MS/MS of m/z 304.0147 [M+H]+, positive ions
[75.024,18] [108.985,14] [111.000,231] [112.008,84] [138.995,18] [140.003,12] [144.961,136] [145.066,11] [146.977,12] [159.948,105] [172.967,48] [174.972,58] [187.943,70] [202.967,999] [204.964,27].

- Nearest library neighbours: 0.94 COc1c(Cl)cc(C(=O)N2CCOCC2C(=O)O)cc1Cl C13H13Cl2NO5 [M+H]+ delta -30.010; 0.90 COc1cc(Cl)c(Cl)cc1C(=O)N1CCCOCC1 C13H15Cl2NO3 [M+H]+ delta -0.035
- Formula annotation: C12H11Cl2NO4
- Give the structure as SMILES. Clc1cc(C(=O)NC2(C(=O)O)CC2)cc(Cl)c1OC
- What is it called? 1-(3,5-dichloro-4-methoxybenzamido)cyclopropane-1-carboxylic acid
- Instrument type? Bruker timsTOF Pro 2
- CE: 40 eV
- Collision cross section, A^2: 166.4
